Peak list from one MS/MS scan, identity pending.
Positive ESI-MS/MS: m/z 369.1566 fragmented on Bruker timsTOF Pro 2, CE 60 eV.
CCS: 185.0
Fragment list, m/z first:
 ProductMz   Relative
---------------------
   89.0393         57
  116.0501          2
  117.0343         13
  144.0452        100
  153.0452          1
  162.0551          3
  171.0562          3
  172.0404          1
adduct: [M+H]+
formula: C19H20N4O4
groups: amide; benzene ring; pyridine; morpholine
smiles: [nH]1c(C(=O)N2CCOC(c3nnc(C(C)C)o3)C2)cc2ccccc2c1=O
name: 3-{2-[5-(propan-2-yl)-1,3,4-oxadiazol-2-yl]morpholine-4-carbonyl}-1,2-dihydroisoquinolin-1-one
